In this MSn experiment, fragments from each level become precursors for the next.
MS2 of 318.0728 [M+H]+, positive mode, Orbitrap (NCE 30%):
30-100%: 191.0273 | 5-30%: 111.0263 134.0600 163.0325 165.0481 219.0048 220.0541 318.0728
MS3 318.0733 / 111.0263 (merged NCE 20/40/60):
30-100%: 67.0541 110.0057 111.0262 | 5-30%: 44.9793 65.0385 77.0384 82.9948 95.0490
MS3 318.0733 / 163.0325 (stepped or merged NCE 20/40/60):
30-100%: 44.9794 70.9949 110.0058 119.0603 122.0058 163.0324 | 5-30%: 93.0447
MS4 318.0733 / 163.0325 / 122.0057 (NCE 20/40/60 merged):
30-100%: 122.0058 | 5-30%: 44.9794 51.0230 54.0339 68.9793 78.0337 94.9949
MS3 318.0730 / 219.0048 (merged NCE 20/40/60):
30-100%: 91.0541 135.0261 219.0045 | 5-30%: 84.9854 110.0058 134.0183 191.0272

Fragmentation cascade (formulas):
C15H16N3OS2+, minus C9H9N3OS gives C6H7S+
C15H16N3OS2+, minus C7H9NOS gives C8H7N2S+, minus C2H3N gives C6H4NS+
C15H16N3OS2+, minus C5H9NO gives C10H7N2S2+
Q: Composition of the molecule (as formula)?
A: C15H15N3OS2
Q: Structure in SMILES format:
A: Cc1nc(-n2cccc2)sc1C(=O)NCCc1ccsc1
